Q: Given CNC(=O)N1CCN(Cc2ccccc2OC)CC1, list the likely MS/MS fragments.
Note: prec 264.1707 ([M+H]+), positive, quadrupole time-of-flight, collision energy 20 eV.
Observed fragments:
91.0551 70 C7H7+
93.0702 35 C7H9+
121.0653 999 C8H9O+
207.1496 819 C12H19N2O+
Ion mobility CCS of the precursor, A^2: 160.3
